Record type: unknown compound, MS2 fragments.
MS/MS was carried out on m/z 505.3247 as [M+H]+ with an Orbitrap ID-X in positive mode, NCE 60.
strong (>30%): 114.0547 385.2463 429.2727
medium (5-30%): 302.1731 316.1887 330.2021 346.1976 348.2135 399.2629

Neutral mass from [M+H]+: 505.3247 - 1.0073 = 504.3174 Da.
The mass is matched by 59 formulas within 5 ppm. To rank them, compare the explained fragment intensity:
C24H40N8O4 +0.3 ppm, 100%
C24H48N4O3S2 +1.3 ppm, 94%
C22H45N6O5P -2.9 ppm, 93%
C29H42F2N2O3 +2.1 ppm, 86%
C23H44N4O8 +3.0 ppm, 86%
With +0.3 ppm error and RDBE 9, C24H40N8O4 fits the fragments better than the alternatives.
Can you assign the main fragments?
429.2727 C21H33N8O2+, loss of C3H8O2
385.2463 C19H29N8O+, loss of C5H12O3
348.2135 C16H26N7O2+, loss of C8H15NO2
346.1976 C16H24N7O2+, loss of C8H17NO2
330.2021 C16H24N7O+, loss of C8H17NO3
316.1887 C15H22N7O+, loss of C9H19NO3
302.1731 C14H20N7O+, loss of C10H21NO3
Answer: dipyridamole; C24H40N8O4; OCCN(CCO)c1nc(N2CCCCC2)c2nc(N(CCO)CCO)nc(N3CCCCC3)c2n1
Which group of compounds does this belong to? Organic nitrogen compounds > Organonitrogen compounds > Amines
